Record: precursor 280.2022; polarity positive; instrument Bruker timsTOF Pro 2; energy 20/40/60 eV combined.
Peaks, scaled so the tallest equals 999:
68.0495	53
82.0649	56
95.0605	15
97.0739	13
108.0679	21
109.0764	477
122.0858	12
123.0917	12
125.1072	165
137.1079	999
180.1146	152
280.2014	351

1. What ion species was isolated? [M+H]+
2. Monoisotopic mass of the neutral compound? 279.1947
3. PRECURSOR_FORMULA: C15H26N3O2+
4. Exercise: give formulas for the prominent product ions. 137.1079 C8H13N2+, 125.1072 C7H13N2+, 109.0764 C6H9N2+
5. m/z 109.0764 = C6H9N2+
6. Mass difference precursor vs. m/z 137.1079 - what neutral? C7H13NO2
7. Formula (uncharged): C15H25N3O2
8. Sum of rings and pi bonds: 5
9. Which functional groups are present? amide; alcohol; pyrazole
10. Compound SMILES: CCn1nc(C)c(CNC(=O)C(C)(O)C2CCC2)c1C
